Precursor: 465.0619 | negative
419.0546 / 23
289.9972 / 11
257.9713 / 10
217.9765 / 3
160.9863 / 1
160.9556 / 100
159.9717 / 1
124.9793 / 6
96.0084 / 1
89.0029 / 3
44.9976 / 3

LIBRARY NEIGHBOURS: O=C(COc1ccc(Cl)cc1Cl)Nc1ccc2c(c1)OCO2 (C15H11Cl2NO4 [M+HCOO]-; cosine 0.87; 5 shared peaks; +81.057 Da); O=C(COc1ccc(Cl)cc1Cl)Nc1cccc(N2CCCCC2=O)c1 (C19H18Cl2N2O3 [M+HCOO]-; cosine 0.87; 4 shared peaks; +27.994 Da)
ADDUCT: [M+HCOO]-
FORMULA: C20H18Cl2N2O4
SMILES: c1cccc2[nH]cc(CC(NC(=O)COc3ccc(Cl)cc3Cl)C(=O)OC)c12
INSTRUMENT: Orbitrap ID-X, MSn scans merged into one pseudo-MS2
COLLISION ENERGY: merged NCE 15/20/40/60
